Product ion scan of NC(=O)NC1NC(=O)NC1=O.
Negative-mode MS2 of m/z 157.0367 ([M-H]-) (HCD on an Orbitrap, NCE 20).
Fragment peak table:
strong (>30%): 41.9983 [CNO-] 97.0043 [C3HN2O2-] 114.0310 [C3H4N3O2-]
medium (5-30%): 157.0369 [C4H5N4O3-] 71.0249 [C2H3N2O-]
weak (<5%): 140.0103 [C4H2N3O3-] 59.0249 [CH3N2O-]
